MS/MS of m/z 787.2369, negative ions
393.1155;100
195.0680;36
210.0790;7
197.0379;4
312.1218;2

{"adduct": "[2M-H]-", "formula": "C19H18N6O2S", "smiles": "Cc1cc(S(N)(=O)=O)ccc1CNc1ccc2nnc(-c3ccccc3)n2n1", "name": "3-methyl-4-[({3-phenyl-[1,2,4]triazolo[4,3-b]pyridazin-6-yl}amino)methyl]benzene-1-sulfonamide", "instrument": "Bruker timsTOF Pro 2", "collision_energy": "20/40/60 eV combined", "ccs": "277.4"}
